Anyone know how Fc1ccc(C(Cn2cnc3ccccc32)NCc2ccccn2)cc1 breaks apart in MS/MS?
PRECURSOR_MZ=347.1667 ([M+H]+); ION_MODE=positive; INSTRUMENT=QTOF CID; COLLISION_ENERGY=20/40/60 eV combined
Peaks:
mz,intensity,formula
347.1672,18,C21H20FN4+
239.0984,4,C15H12FN2+
229.1142,100,C14H14FN2+
212.0882,15,C14H11FN+
211.0795,2,C14H10FN+
192.0815,5,C14H10N+
137.0643,50,C8H8FN+
136.0568,11,C8H7FN+
122.0410,3,C7H5FN+
119.0613,4,C7H7N2+
109.0457,5,C7H6F+
93.0581,13,
92.0503,8,C6H6N+
Collision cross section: 180.0
